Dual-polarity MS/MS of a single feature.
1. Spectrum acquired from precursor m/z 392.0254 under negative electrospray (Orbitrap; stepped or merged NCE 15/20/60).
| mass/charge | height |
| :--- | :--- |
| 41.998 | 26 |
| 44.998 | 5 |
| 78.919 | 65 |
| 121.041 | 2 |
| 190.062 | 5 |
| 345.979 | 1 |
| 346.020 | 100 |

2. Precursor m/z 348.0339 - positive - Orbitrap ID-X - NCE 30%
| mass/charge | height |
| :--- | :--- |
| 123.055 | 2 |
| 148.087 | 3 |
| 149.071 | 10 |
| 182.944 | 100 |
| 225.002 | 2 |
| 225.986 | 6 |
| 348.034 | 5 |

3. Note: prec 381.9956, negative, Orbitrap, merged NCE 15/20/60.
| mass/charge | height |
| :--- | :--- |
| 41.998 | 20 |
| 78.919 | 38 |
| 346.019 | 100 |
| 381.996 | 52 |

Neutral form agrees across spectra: 347.0272 from 392.0254 as [M+HCOO]-; 347.0266 from 348.0339 as [M+H]+; 347.0262 from 381.9956 as [M+Cl]-.
- what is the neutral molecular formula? C15H14BrN3O2
- List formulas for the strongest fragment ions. from the [M+HCOO]- precursor, 346.020 C15H13BrN3O2-, 190.062 C9H8N3O2-, 78.919 Br-, 41.998 CNO-
- Structure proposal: O=C(NCCNC(=O)c1ccccc1Br)c1ccncc1
